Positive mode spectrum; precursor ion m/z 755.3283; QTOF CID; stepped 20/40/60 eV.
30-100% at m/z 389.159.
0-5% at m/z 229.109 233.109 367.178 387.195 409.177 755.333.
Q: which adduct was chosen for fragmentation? [2M+Na]+
MolecularFormula: C20H22N4O3
Which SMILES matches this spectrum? c1(OC)ccc(C2CCCN2C(=O)Cn2nnc3ccccc32)c(OC)c1
Give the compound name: 2-(1H-1,2,3-benzotriazol-1-yl)-1-[2-(2,4-dimethoxyphenyl)pyrrolidin-1-yl]ethan-1-one
